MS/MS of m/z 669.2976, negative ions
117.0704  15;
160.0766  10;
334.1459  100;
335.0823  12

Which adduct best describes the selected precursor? [2M-H]-
Identify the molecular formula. C21H21NO3
Interpreted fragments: 334.1459 C21H20NO3-, 160.0766 C10H10NO-, 117.0704 C9H9-
Calc. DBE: 12
Chemical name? rac-(3R,4R)-1-(2,3-dihydro-1H-indene-5-carbonyl)-4-phenylpyrrolidine-3-carboxylic acid
Report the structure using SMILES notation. O=C(O)C1CN(C(=O)c2ccc3c(c2)CCC3)CC1c1ccccc1
Which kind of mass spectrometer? Bruker timsTOF Pro 2
Which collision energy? 20/40/60 eV combined
CCS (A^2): 259.9
